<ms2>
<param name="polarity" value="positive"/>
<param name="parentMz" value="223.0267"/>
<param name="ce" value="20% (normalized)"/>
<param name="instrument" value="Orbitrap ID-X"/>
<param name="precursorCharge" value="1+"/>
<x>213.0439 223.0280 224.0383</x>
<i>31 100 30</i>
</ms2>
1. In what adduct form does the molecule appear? [M+H-H2O]+
2. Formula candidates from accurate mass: C9H9N2O4P (0.0 ppm), C10H9ClN2O3 (-0.8 ppm), C7H12O7S (-1.6 ppm), C5H10Cl2N6O (+2.8 ppm), C6H10FN2O5P (-4.8 ppm); 10 CHNOPSFCl formulas within 5 ppm
3. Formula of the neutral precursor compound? C10H9ClN2O3
